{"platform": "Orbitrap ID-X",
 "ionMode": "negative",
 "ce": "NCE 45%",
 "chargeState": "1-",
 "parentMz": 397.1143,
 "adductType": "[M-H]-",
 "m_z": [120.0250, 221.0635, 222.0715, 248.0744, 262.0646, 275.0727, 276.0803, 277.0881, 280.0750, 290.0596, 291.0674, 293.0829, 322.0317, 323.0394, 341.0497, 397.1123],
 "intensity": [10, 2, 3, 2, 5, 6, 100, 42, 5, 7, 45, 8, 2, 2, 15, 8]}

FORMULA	C20H19FN4O2S
SMILES	CC(C)(C)S(=O)(=O)c1ccc2nccc(Nc3n[nH]c4ccc(F)cc34)c2c1
